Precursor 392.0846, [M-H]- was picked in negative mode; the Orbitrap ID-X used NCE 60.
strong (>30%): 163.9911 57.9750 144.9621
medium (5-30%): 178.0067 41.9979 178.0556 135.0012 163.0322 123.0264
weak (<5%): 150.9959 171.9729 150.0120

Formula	C18H20ClN3O3S
Diagnostic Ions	41.9979 = cyanate
Smiles	CC(C)CC(NC(=O)c1nc(SCc2ccccc2)ncc1Cl)C(=O)O
